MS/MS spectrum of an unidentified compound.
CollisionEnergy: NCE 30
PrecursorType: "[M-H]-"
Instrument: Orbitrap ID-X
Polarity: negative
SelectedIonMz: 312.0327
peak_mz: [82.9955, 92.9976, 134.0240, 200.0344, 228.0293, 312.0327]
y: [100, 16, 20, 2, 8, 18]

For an [M-H]- ion, the uncharged species has mass 312.0327 + 1.0073 = 313.0400 Da.
Formula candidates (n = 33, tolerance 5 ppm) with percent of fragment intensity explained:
C11H12ClN5O2S -0.1 ppm, 100%
C10H12N5O3PS +0.4 ppm, 100%
C9H8FN7O3S +2.0 ppm, 100%
C16H11NO4S -2.9 ppm, 100%
Candidate C16H11NO4S preferred (-2.9 ppm, RDBE 12); candidates such as C11H12ClN5O2S achieve the same coverage only with more heteroatom kinds.
Explained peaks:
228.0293 C12H6NO4-, loss of C4H4S
134.0240 C7H4NO2-, loss of C9H6O2S
92.9976 C5HO2-, loss of C11H9NO2S
82.9955 C4H3S-, loss of C12H7NO4
These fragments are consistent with 3-[(2-thienylcarbonyl)amino]phenyl 2-furoate, C16H11NO4S (O=C(Oc1cccc(NC(=O)c2cccs2)c1)c1ccco1).
